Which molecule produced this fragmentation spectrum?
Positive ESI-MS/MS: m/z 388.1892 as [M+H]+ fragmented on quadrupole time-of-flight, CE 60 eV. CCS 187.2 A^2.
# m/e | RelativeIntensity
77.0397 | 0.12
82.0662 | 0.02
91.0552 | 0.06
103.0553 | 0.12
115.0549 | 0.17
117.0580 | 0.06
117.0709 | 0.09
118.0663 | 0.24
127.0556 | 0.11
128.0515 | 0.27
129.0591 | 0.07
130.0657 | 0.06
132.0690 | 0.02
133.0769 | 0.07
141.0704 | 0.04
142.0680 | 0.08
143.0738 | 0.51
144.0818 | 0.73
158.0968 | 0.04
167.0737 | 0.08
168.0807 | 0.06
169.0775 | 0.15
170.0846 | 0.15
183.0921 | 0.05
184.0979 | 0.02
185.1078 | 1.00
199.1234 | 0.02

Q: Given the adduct [M+H]+, what is the neutral mass? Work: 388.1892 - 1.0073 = 387.1819 Da.
formula_candidates=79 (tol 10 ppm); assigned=C21H21N7O; error=+3.0 ppm; rdbe=15
Consistent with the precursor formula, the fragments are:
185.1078 C12H13N2+, loss of C9H9N5O
170.0846 C11H10N2+, loss of C10H12N5O
169.0775 C11H9N2+, loss of C10H13N5O
167.0737 C12H9N+, loss of C9H13N6O
142.0680 C10H8N+, loss of C11H14N6O
129.0591 C9H7N+, loss of C12H15N6O
128.0515 C9H6N+, loss of C12H16N6O
118.0663 C8H8N+, loss of C13H14N6O
77.0397 C6H5+, loss of C15H17N7O; phenyl
Explained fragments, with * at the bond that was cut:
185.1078 *Cc1c(C)nn(-c2ccccc2)c1C
170.0846 *c1c(C)nn(-c2ccccc2)c1C
169.0775 *c1c(C)nn(-c2ccccc2)c1C
77.0397 *c1ccccc1
Spectrum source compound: Cc1nn(-c2ccccc2)c(C)c1CCC(=O)Nc1cccc(-n2cnnn2)c1, C21H21N7O.
